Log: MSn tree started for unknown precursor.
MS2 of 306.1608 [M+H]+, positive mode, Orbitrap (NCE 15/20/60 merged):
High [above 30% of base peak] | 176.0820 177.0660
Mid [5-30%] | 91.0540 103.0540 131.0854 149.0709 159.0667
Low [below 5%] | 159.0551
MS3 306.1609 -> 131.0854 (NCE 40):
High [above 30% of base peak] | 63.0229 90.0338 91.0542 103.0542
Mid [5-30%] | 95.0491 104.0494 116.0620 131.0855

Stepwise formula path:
C19H20N3O+ -(C9H9N3O)-> C10H11+
- Formula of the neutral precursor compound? C19H19N3O
- Best-matching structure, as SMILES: Cc1nc2c(C(=O)NC3(c4ccccc4)CCC3)cccc2[nH]1
